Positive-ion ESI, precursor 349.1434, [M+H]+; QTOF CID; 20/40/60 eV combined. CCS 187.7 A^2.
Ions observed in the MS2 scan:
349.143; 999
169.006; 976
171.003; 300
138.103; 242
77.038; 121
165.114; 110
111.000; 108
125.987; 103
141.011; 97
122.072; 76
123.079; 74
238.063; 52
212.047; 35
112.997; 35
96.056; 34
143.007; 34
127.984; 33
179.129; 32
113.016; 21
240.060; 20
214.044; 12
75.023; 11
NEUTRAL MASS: 348.1353
PRECURSOR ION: C17H22ClN4O2+
FRAGMENTS: 169.006 C8H6ClO2+; 165.114 C8H13N4+; 138.103 C7H12N3+; 111.000 C6H4Cl+; 77.038 C6H5+
DIAGNOSTIC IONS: 77.038 = phenyl
FORMULA: C17H21ClN4O2
RDBE: 9
GROUPS: amide; methoxy; benzene ring; aryl chloride
SMILES: COc1ccc(C(=O)N2CCn3c(C(C)C)nnc3C2C)cc1Cl
NAME: 7-(3-chloro-4-methoxybenzoyl)-8-methyl-3-(propan-2-yl)-5H,6H,7H,8H-[1,2,4]triazolo[4,3-a]pyrazine
